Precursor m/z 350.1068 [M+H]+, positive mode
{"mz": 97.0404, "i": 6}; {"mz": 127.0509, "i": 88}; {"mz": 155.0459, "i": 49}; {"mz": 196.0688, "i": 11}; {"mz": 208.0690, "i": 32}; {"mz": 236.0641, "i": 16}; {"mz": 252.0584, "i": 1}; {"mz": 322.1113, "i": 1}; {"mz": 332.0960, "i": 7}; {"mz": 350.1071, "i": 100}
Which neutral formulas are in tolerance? C17H17ClFN3O2 (+0.5 ppm), C15H13F2N5O3 (+2.5 ppm), C20H16ClN3O (+3.8 ppm), C16H20N3O2PS (-5.3 ppm), C21H11N5O (+9.1 ppm); 81 CHNOPSFCl formulas within 10 ppm. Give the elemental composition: C15H13F2N5O3. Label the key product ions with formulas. 332.0960 C15H12F2N5O2+; 236.0641 C11H8F2N3O+; 208.0690 C10H8F2N3+; 196.0688 C9H8F2N3+; 155.0459 C6H7N2O3+. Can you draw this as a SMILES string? Cc1noc(COCC(=O)Nc2cc(-c3cccc(F)c3F)n[nH]2)n1. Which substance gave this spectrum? N-[3-(2,3-difluorophenyl)-1H-pyrazol-5-yl]-2-[(3-methyl-1,2,4-oxadiazol-5-yl)methoxy]acetamide. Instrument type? Bruker timsTOF Pro 2. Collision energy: 20 eV. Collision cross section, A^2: 178.6.
